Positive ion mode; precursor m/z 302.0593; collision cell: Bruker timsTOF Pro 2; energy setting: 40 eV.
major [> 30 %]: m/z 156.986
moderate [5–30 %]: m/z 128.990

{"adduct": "[M+H]+", "formula": "C13H13ClFNO4", "smiles": "O=C(NC1(C(=O)O)CCOCC1)c1cc(Cl)ccc1F"}
